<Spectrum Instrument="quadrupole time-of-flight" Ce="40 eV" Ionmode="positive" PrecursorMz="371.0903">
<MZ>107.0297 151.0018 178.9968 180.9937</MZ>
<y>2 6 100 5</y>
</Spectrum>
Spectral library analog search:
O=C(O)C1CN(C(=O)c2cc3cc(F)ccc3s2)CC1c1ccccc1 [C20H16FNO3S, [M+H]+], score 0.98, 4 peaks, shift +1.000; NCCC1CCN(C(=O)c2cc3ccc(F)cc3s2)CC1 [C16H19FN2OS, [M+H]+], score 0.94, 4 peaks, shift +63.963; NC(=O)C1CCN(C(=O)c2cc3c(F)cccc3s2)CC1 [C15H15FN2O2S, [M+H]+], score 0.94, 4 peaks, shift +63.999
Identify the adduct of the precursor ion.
[M+H]+
Molecular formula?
C16H19FN2O3S2
Which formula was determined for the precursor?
C16H20FN2O3S2+
For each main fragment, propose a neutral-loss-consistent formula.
178.9968 C9H4FOS+, 151.0018 C8H4FS+
SMILES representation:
CS(=O)(=O)NCC1CCCN(C(=O)c2cc3cc(F)ccc3s2)C1
